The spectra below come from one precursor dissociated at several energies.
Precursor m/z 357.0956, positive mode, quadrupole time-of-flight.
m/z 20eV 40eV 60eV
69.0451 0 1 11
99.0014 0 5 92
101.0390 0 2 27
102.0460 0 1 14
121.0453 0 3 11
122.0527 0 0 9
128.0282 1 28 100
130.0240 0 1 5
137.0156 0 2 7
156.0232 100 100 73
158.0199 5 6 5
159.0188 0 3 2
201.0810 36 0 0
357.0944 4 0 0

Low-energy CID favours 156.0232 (C5H6N3OS+), whereas high-energy CID favours 128.0282 (C4H6N3S+).
- Adduct: [M+H]+
- MS2 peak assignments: 201.0810 C7H13N4OS+; 156.0232 C5H6N3OS+; 128.0282 C4H6N3S+; 121.0453 C8H6F+; 101.0390 C8H5+; 99.0014 C3H3N2S+
- Anyone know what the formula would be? C15H18ClFN4OS
- Connectivity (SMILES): Cc1nnc(SC(C)c2ccc(F)c(Cl)c2)n1CC(=O)N(C)C
